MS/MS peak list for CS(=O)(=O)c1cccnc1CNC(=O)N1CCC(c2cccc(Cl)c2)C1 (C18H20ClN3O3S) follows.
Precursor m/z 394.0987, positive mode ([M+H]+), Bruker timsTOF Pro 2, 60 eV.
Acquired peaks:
79.042 39 C5H5N+
80.050 112 C5H6N+
108.045 264 C6H6NO+
110.006 40 C5H4NS+
115.055 73 C9H7+
125.016 199 C7H6Cl+
128.062 69 C10H8+
129.070 223 C10H9+
130.078 384 C10H10+
165.047 109 C10H10Cl+
170.027 999 C7H8NO2S+
213.033 45
CCS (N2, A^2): 193.8
